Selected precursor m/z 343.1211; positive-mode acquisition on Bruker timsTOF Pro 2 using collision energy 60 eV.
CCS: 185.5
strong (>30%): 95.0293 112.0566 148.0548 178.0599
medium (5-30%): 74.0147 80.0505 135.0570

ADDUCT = [M+H]+
FORMULA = C17H15FN4O3
SMILES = N#Cc1cn(C2CC2)c(=O)n(CCC(=O)Nc2cccc(F)c2)c1=O
